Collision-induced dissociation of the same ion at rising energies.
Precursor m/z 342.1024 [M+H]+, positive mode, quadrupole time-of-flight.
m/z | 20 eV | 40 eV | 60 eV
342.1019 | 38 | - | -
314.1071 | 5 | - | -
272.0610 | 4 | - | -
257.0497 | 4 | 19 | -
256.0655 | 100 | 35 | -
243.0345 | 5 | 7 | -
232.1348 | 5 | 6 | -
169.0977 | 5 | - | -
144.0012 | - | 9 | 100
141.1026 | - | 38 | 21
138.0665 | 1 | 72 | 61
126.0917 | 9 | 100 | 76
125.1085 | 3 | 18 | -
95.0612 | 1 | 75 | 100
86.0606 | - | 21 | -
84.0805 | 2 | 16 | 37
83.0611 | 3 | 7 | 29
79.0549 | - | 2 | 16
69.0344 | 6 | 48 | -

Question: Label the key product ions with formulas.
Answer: 257.0497 C11H11ClFN2O2+; 256.0655 C11H12ClFN3O+; 144.0012 C6H4ClFN+; 141.1026 C7H13N2O+; 138.0665 C6H8N3O+; 126.0917 C7H12NO+; 125.1085 C7H13N2+; 86.0606 C4H8NO+
Question: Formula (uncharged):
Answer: C15H17ClFN3O3
Question: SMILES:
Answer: Clc1ccc(NC(=O)C(=O)N2CCN(C)C(=O)C2(C)C)cc1F
Question: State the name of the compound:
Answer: N-(4-chloro-3-fluorophenyl)-2-oxo-2-(2,2,4-trimethyl-3-oxopiperazin-1-yl)acetamide
